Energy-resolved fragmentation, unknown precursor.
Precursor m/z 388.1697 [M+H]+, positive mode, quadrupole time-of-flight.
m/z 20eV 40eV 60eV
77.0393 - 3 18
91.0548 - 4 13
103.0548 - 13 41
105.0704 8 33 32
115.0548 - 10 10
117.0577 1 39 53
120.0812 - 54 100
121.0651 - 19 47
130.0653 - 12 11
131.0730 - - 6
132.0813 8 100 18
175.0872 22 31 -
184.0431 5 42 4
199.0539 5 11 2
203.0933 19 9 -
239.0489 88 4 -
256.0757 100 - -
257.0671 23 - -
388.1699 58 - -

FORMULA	C20H25N3O3S
SMILES	Cc1cc(S(N)(=O)=O)ccc1CNC(=O)N1CC(C)(C)C1c1ccccc1
